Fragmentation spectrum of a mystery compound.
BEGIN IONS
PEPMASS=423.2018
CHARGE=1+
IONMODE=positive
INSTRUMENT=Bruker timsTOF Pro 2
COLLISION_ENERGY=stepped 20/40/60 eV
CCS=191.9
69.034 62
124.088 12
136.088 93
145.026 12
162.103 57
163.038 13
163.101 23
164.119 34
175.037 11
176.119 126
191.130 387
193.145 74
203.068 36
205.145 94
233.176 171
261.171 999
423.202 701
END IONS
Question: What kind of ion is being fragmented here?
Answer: [M+H]+
Question: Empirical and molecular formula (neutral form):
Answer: C21H25F3N4O2
Question: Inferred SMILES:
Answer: CC(C)(Oc1ccc(C(F)(F)F)cc1)C(=O)N1CCCC(c2n[nH]c(C3CC3)n2)C1
